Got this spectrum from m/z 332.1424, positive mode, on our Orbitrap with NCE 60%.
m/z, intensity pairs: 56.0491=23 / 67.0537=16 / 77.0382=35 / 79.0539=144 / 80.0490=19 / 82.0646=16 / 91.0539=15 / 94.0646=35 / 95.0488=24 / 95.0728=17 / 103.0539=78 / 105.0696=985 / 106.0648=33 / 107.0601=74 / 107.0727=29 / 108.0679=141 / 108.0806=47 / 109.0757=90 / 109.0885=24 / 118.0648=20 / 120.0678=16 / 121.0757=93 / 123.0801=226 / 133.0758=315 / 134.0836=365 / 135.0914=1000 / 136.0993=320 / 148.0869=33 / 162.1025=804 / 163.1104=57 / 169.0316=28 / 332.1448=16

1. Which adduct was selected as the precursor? [M+H]+
2. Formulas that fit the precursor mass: C15H23FNO4P (+0.8 ppm), C17H21N3O2S (-1.0 ppm), C9H25N5O4S2 (+1.0 ppm), C17H18F5N (-2.5 ppm), C11H24Cl2FN5O (+2.8 ppm); 26 CHNOPSFCl formulas within 5 ppm
3. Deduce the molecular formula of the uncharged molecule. C17H21N3O2S
4. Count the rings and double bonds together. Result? 9
5. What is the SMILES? Cc1ccc(C)c(S(=O)(=O)N2CCn3nc4c(c3C2)CCC4)c1
